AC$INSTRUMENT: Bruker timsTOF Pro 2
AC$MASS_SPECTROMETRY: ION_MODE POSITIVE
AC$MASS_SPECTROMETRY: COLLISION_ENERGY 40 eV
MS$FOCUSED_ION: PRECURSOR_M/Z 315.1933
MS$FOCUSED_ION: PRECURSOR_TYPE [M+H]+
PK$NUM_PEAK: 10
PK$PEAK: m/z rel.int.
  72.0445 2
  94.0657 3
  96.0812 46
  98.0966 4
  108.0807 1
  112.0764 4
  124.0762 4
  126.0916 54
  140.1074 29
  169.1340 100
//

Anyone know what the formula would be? C16H22N6O
Annotation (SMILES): N1(Cc2nnnn2-c2ccccc2)CCC(C(=O)NCC)CC1
Which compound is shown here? N-ethyl-1-[(1-phenyl-1H-1,2,3,4-tetrazol-5-yl)methyl]piperidine-4-carboxamide
